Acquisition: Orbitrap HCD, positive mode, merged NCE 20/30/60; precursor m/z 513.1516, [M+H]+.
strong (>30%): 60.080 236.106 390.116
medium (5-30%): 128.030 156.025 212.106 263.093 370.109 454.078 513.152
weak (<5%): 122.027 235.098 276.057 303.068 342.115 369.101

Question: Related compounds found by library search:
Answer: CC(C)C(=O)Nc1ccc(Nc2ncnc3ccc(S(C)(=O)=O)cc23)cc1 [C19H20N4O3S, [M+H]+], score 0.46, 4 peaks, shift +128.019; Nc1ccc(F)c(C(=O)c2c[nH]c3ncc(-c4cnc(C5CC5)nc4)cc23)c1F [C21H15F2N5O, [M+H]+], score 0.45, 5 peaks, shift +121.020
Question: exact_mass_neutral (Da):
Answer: 512.1442
Question: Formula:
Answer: C24H22F2N6O3S
Question: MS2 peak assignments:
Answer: 454.078 C21H14F2N5O3S+, 390.116 C21H14F2N5O+, 370.109 C21H13FN5O+, 342.115 C20H13FN5+, 263.093 C15H11N4O+, 156.025 C7H4F2NO+, 128.030 C6H4F2N+, 60.080 C3H10N+
Question: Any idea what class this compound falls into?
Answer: Organooxygen compounds / Carbonyl compounds
Question: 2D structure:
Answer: CCN(C)S(=O)(=O)Nc1ccc(F)c(C(=O)c2c[nH]c3ncc(-c4cnc(C5CC5)nc4)cc23)c1F
